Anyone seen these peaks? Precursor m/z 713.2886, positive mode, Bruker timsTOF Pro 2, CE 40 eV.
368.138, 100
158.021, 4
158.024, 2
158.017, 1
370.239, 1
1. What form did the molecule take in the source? [2M+Na]+
2. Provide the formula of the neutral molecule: C18H20FN3O3
3. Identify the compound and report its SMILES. Cc1ccc(C(=O)N(CC(=O)Nc2ccc(F)cc2)C(C)C)c(=O)[nH]1
